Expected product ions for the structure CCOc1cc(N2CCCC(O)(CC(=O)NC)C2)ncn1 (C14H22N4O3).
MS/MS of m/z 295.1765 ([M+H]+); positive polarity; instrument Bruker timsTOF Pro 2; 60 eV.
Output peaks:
68.0129, 14 C3H2NO+ | 79.0282, 20 C4H3N2+ | 79.0547, 12 C6H7+ | 82.0646, 9 C5H8N+ | 95.0243, 22 C4H3N2O+ | 96.0808, 100 C6H10N+ | 124.0513, 27 C5H6N3O+ | 138.0666, 21 C6H8N3O+ | 146.0623, 9 | 149.0717, 48 C8H9N2O+ | 190.0984, 41 C10H12N3O+ | 194.0930, 70 C9H12N3O2+
